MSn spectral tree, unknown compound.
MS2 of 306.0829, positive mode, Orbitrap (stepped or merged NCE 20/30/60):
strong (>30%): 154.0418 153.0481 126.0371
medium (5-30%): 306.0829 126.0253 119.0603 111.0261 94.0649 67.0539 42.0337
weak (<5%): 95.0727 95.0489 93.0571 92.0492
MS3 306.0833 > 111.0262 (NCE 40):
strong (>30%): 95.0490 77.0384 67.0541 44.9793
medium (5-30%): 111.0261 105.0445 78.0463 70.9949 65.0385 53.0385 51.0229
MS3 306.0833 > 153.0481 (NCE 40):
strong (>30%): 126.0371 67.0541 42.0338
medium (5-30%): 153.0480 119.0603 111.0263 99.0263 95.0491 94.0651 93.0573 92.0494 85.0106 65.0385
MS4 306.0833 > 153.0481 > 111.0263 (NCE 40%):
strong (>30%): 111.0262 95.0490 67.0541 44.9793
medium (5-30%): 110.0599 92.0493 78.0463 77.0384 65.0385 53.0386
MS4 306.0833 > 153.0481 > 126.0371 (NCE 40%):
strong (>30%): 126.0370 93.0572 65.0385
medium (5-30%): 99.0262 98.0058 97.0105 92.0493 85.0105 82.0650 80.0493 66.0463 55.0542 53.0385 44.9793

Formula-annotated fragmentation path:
C15H17ClN3S+ -(C8H8ClN)-> C7H9N2S+ -(CH2N2)-> C6H7S+
C15H17ClN3S+ -(C8H8ClN)-> C7H9N2S+ -(CHN)-> C6H8NS+
{"adduct": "[M+H]+", "formula": "C15H16ClN3S", "name": "4,5,6,7-tetrahydro-1,3-benzothiazol-2(3H)-one [1-(4-chlorophenyl)ethylidene]hydrazone", "smiles": "CC(=NNc1nc2c(s1)CCCC2)c1ccc(Cl)cc1"}
